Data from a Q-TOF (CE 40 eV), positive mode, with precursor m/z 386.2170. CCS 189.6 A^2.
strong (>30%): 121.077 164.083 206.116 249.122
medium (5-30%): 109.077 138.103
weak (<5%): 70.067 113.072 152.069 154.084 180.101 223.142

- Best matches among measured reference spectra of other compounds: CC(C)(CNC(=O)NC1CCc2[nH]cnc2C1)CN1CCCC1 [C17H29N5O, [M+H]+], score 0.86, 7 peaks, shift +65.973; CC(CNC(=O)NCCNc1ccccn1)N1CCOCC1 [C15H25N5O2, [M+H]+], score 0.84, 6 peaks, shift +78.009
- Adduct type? [M+H]+
- Which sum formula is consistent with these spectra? C18H26F3N5O
- Top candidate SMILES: Cc1cncc(CCNC(=O)NC2CC(N3CCC(C(F)(F)F)CC3)C2)n1
- Annotated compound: 1-[2-(6-methylpyrazin-2-yl)ethyl]-3-{3-[4-(trifluoromethyl)piperidin-1-yl]cyclobutyl}urea
